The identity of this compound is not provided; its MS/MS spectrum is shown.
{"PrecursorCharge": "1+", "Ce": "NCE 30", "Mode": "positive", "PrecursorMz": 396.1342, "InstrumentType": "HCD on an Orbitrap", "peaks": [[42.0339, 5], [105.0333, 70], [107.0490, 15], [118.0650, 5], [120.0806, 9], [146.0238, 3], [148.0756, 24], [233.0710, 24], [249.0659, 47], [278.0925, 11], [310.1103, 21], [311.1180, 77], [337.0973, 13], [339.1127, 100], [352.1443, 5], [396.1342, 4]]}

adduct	[M+H]+
neutral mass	395.1270
precursor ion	C24H18N3O3+
fragments	339.1127 C22H15N2O2+, 311.1180 C21H15N2O+, 249.0659 C15H9N2O2+, 148.0756 C9H10NO+, 105.0333 C7H5O+
diagnostic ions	105.0333 = benzoyl
formula	C24H17N3O3
rdbe	18
class	Organoheterocyclic compounds > Pyrimidodiazepines
groups	lactam; benzene ring; pyrimidine; epoxide
smiles	CN1C(=O)c2ccccc2-n2c(nc3ccccc3c2=O)C12OC2c1ccccc1
